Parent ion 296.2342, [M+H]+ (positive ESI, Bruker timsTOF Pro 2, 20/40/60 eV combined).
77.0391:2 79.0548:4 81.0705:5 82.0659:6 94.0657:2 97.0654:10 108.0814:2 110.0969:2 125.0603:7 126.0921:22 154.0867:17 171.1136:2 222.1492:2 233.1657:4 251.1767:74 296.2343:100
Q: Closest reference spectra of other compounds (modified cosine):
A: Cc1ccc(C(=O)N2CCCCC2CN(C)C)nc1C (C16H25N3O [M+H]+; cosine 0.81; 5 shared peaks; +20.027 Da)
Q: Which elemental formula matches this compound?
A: C16H29N3O2
Q: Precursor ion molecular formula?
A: C16H30N3O2+
Q: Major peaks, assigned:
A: 251.1767 C14H23N2O2+, 154.0867 C8H12NO2+, 126.0921 C7H12NO+
Q: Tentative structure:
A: CN(C)C1(CNC(=O)C23CNCC2CCOC3)CCCC1
